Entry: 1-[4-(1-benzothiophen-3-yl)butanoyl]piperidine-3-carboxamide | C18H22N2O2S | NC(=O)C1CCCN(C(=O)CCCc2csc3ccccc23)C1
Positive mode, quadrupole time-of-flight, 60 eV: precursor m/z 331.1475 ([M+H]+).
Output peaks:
m/z:
84.081 100.076 112.076 128.062 134.019 141.070 142.077 147.027 152.062 160.034 161.042 175.059 184.034 185.042
Abundance:
0.393 0.063 0.153 0.109 0.118 0.094 0.087 1.000 0.037 0.086 0.101 0.062 0.140 0.201
Ion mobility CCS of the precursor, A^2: 171.2
